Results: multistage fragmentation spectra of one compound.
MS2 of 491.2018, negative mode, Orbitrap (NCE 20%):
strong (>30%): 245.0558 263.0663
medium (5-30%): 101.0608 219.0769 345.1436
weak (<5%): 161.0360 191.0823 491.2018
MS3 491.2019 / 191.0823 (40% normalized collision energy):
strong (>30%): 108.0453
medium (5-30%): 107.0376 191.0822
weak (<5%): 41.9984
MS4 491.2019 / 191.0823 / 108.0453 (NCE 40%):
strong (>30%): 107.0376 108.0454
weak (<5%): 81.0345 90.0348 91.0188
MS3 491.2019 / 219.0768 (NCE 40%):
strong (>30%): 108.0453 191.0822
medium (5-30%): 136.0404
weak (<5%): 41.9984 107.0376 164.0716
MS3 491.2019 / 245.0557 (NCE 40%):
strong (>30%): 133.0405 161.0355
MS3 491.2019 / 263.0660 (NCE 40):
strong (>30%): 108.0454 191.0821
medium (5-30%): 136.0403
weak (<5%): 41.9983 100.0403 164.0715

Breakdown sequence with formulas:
C24H31N2O9-, minus C14H20O7 gives C10H11N2O2-, minus C4H5NO gives C6H6NO-
C24H31N2O9-, minus C13H20O6 gives C11H11N2O3-
C24H31N2O9-, minus C12H22O5 gives C12H9N2O4-
C24H31N2O9-, minus C12H20O4 gives C12H11N2O5-
Q: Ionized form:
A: [M-H]-
Q: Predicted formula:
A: C24H32N2O9
Q: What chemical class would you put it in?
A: Benzene and substituted derivatives / Benzoic acids and derivatives
Q: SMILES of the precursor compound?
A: CC=C(NC(=O)c1cccc(NC=O)c1O)C(=O)OC(C)C(OC(=O)C(C)CC)C(CC)C(=O)O
